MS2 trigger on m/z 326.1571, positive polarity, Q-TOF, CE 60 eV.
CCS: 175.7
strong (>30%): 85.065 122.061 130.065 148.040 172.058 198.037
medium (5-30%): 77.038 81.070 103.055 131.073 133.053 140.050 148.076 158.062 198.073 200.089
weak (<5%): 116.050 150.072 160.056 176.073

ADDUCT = [M+H]+
FORMULA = C17H21F2NO3
SMILES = O=C(CC1CCCCO1)N1CCCc2cc(OC(F)F)ccc21
